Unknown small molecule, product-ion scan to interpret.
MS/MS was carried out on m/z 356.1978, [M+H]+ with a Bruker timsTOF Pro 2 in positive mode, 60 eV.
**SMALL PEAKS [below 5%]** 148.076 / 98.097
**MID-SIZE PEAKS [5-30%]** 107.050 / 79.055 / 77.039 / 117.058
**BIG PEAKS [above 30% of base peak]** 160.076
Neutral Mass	355.1896
Precursor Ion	C20H26N3O3+
Fragments	160.076 C10H10NO+, 117.058 C8H7N+, 107.050 C7H7O+, 79.055 C6H7+, 77.039 C6H5+
Diagnostic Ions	77.039 = phenyl
Formula	C20H25N3O3
Rdbe	10
Groups	amide, lactam, benzene ring
Name	1-cyclopentyl-N-[2-(4-methyl-1,3-benzoxazol-2-yl)ethyl]-5-oxopyrrolidine-3-carboxamide
Smiles	Cc1cccc2oc(CCNC(=O)C3CC(=O)N(C4CCCC4)C3)nc12
